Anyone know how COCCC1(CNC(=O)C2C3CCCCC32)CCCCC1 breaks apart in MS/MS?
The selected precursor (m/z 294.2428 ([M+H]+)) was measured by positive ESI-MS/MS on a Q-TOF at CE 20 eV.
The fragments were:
**TALL (over 30%)** 262.217 [C17H28NO+],294.243 [C18H32NO2+]
**MEDIUM (5 to 30%)** 123.081 [C8H11O+],140.144 [C9H18N+],172.171 [C10H22NO+]
**SHORT (up to 5%)** 95.086 [C7H11+]
CCS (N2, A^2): 178.3
